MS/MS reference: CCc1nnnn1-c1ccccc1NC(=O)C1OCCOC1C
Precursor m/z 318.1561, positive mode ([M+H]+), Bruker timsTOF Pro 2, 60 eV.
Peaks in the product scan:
80.0501 | 0.21 <C5H6N+>; 92.0503 | 0.46 <C6H6N+>; 101.0606 | 0.18 <C5H9O2+>; 106.0529 | 0.17; 107.0615 | 0.24;
119.0609 | 0.22; 133.0641 | 1.00; 134.0715 | 0.60; 146.0721 | 0.21; 147.0798 | 0.50;
157.0634 | 0.35; 173.0584 | 0.21
Ion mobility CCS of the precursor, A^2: 172.2
